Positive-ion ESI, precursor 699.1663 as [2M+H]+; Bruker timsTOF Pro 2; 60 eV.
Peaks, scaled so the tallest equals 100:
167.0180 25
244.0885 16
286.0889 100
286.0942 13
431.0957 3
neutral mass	349.0806
formula	C17H19NO3S2
precursor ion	C34H39N2O6S4+
smiles	Cc1c(CS(C)=O)cccc1NC(=O)c1cc2c(s1)CCOC2
name	N-[3-(methanesulfinylmethyl)-2-methylphenyl]-4H,6H,7H-thieno[3,2-c]pyran-2-carboxamide
